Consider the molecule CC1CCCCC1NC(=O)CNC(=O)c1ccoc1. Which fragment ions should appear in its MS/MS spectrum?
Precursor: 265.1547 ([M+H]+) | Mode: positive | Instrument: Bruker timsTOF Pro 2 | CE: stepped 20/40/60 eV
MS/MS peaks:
S (>30%):
95.0131, 114.1279
M (5-30%):
97.1014, 124.0392, 152.0342
W (<5%):
154.1227
CCS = 165.1
